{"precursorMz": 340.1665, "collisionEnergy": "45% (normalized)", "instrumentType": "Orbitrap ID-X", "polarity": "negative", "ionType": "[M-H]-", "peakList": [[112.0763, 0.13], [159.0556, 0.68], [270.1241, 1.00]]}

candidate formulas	C19H23N3O3 (-0.5 ppm), C9H21F2N9O3 (+0.7 ppm), C13H24N7O2P (+2.5 ppm); 19 CHNOPSFCl formulas within 5 ppm
formula	C19H23N3O3
fragments	270.1241 C15H16N3O2-, 112.0763 C6H10NO-
rdbe	10
smiles	CCCC(=O)N1CCCC(C(=O)Nc2cccc3c(=O)[nH]ccc23)C1
